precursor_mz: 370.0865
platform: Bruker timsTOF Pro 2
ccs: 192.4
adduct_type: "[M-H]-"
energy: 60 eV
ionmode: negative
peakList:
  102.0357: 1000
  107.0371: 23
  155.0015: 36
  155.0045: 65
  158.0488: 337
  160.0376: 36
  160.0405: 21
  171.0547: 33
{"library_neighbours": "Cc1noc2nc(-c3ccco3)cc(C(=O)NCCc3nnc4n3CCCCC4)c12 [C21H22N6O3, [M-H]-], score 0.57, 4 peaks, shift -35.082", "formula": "C18H17N3O4S", "smiles": "C(=O)(Cc1nn(C)c(=O)c2ccccc12)Nc1ccc(S(C)(=O)=O)cc1"}
